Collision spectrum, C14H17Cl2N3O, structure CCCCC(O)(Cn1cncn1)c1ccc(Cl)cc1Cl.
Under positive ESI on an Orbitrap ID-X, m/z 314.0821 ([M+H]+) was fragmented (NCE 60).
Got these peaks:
strong (>30%): 70.040
medium (5-30%): 158.976
weak (<5%): 125.015 57.070 150.023
